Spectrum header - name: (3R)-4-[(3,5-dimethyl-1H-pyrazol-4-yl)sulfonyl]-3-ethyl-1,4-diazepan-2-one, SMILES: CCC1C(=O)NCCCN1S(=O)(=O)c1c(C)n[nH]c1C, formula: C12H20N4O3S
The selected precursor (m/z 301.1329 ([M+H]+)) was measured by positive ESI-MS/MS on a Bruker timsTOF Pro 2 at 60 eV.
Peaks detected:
65.038 5 C5H5+
68.050 8 C4H6N+
70.065 29 C4H8N+
71.074 10 C4H9N+
72.081 9 C4H10N+
80.048 4 C5H6N+
82.065 100 C5H8N+
84.079 3
85.077 3 C4H9N2+
95.060 23 C5H7N2+
96.081 29 C6H10N+
98.097 7 C6H12N+
111.055 15 C5H7N2O+
123.065 4
124.072 3
159.024 52 C5H7N2O2S+
CCS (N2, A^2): 164.1
